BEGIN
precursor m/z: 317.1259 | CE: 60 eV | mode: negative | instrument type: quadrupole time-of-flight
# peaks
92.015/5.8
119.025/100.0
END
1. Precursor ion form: [M-H]-
2. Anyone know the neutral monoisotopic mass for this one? 318.1328
3. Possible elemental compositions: C15H18N4O4 (+1.2 ppm), C12H22ClF3N2O2 (+3.1 ppm), C11H22F3N2O3P (+3.7 ppm); 44 CHNOPSFCl formulas within 10 ppm
4. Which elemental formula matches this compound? C15H18N4O4
5. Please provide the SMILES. N#Cc1ccc(OC2CCN(C(=O)NCCCC(=O)O)C2)nc1
